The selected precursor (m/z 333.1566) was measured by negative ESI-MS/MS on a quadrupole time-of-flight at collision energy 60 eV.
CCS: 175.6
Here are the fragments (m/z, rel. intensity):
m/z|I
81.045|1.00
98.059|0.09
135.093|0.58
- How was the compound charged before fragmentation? [M+HCOO]-
- Formula: C15H20N4O2
- What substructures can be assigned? amide; pyrazole
- Structure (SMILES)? Cn1nccc1C1OCCCC1C(=O)NCc1ccc[nH]1
